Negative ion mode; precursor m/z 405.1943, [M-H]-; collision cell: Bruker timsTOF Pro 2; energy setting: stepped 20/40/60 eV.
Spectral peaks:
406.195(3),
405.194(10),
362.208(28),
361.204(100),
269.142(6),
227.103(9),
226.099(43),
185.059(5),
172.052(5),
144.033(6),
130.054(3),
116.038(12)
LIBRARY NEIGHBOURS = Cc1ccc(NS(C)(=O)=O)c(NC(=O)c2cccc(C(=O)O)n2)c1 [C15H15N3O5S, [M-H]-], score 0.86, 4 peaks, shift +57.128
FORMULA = C23H26N4O3
NEUTRAL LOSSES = CO2 (carbon dioxide) to 361.204
SMILES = CN(Cc1ccccc1)CC1CCN(C(=O)c2ccc3[nH]nc(C(=O)O)c3c2)CC1
